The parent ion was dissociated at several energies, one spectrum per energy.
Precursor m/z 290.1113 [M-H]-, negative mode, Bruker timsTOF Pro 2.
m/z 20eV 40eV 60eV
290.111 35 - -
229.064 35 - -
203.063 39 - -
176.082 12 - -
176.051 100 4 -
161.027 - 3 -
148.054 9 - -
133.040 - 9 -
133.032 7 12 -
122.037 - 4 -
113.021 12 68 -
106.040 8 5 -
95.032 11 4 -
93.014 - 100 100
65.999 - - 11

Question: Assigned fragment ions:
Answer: 176.082 C9H10N3O-; 113.021 C6H3F2-; 93.014 C6H2F-
Question: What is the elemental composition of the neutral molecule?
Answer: C15H15F2N3O
Question: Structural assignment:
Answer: Cn1cc(C(=O)NC(c2cc(F)ccc2F)C2CC2)cn1
